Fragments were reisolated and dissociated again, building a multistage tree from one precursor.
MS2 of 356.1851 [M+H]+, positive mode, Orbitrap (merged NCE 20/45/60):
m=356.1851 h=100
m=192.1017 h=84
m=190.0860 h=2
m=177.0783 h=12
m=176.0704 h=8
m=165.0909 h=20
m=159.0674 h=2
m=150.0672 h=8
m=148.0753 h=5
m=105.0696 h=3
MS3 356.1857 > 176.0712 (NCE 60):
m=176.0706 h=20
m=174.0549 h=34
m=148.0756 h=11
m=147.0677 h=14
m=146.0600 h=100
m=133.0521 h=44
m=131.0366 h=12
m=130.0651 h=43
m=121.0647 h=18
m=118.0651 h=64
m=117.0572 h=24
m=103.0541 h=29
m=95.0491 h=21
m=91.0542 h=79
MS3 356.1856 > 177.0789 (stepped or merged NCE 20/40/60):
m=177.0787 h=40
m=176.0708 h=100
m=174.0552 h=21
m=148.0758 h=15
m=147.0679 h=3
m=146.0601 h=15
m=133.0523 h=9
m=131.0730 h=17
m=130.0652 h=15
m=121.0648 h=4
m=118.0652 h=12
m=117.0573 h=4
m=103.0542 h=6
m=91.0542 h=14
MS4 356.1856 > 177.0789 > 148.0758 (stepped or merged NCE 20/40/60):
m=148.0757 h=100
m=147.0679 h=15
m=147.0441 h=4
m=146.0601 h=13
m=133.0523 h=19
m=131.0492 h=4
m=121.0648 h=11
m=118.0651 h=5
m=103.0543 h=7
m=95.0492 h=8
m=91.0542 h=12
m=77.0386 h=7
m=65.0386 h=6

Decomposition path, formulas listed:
C21H26NO4+ -(C11H16O2)-> C10H10NO2+
C21H26NO4+ -(C11H15O2)-> C10H11NO2+ -(CHO)-> C9H10NO+
1. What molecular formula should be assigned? C21H25NO4
2. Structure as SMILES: COc1cc2c(cc1OC)C1Cc3ccc(OC)c(OC)c3CN1CC2
3. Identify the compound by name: D-Tetrahydropalmatine
